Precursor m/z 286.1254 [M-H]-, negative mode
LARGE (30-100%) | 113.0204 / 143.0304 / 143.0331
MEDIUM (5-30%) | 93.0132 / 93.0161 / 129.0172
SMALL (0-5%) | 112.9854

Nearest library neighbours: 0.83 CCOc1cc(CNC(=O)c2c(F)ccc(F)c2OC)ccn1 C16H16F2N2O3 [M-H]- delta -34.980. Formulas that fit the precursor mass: C9H20ClF2N5O (+0.8 ppm), C14H19F2NO3 (-2.2 ppm), C10H15F2N7O (+7.2 ppm), C14H22FNO2S (-9.9 ppm); 23 CHNOPSFCl formulas within 10 ppm. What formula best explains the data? C14H19F2NO3. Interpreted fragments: 143.0331 C7H5F2O-, 129.0172 C6H3F2O-, 113.0204 C6H3F2-, 93.0132 C6H2F-. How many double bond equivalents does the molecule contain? 5. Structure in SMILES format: COc1c(F)ccc(F)c1C(=O)NCCC(O)C(C)C. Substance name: 3,6-difluoro-N-(3-hydroxy-4-methylpentyl)-2-methoxybenzamide. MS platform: Bruker timsTOF Pro 2. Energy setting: 20 eV. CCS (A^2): 165.0.
